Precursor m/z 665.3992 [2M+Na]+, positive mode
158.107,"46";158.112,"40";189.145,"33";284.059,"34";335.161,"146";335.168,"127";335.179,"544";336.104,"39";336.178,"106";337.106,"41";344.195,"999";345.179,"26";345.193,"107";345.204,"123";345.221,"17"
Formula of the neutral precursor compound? C17H27N3O3. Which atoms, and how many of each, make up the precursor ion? C34H54N6NaO6+. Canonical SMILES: COC(=O)C1CCCCC1(C)NC(=O)c1cc(C(C)C)nn1C. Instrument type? Bruker timsTOF Pro 2. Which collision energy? 20/40/60 eV combined. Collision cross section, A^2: 262.5.
